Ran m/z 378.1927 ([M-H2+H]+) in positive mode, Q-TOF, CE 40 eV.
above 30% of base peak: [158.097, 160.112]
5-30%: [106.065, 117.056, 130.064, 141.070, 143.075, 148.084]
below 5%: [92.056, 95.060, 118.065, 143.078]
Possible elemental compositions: C13H27ClFN9O (-0.1 ppm), C21H25N5O2 (+0.7 ppm), C10H27F2N7O6 (+5.2 ppm); 43 CHNOPSFCl formulas within 10 ppm
Proposed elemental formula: C21H25N5O2
Which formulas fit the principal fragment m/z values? 160.112 C11H14N+; 158.097 C11H12N+; 143.075 C10H9N+; 141.070 C11H9+; 130.064 C9H8N+; 118.065 C8H8N+; 106.065 C7H8N+; 95.060 C5H7N2+
Functional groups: amide, aniline nitrogen, benzene ring, pyrrolidine, pyrazole
Which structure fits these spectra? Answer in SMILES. Cc1cnn(Cc2cc(C(=O)N(C)Cc3ccccc3N3CCCC3)no2)c1
Can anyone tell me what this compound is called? N-methyl-5-[(4-methyl-1H-pyrazol-1-yl)methyl]-N-{[2-(pyrrolidin-1-yl)phenyl]methyl}-1,2-oxazole-3-carboxamide
